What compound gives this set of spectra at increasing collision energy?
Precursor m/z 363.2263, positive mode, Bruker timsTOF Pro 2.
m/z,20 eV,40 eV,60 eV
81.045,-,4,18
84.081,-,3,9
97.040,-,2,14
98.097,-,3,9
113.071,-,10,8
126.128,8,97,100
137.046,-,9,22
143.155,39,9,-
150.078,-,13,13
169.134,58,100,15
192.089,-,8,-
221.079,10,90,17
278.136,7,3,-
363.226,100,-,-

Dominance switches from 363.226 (C16H27N8O2+) to 126.128 (C8H16N+) across the collision energy range.
ADDUCT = [M+H]+
FRAGMENTS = 221.079 C8H9N6O2+, 169.134 C9H17N2O+, 150.078 C6H8N5+, 143.155 C8H19N2+, 137.046 C5H5N4O+, 126.128 C8H16N+, 113.071 C5H9N2O+, 97.040 C4H5N2O+
FORMULA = C16H26N8O2
SMILES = Cc1nc(Cn2nnc(NC(=O)NC(C)CN3CCCCC3)c2C)no1
